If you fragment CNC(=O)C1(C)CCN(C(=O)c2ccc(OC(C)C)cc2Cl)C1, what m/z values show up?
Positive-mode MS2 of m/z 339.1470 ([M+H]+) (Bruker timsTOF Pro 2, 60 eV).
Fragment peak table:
72.985  5
99.000  40
126.995  28
154.990  100
Collision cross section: 183.0
